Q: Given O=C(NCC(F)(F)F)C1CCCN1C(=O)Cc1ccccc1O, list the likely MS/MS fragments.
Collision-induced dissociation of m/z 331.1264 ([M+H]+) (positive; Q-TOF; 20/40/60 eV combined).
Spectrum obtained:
m/z = 70.0652,77.0386,79.0542,107.0496,197.0902,204.1025,232.0972,331.1279
Relative = 1.00,0.16,0.09,0.70,0.48,0.50,0.18,0.05
label = C4H8N+,C6H5+,C6H7+,C7H7O+,C7H12F3N2O+,C12H14NO2+,C13H14NO3+,C15H18F3N2O3+
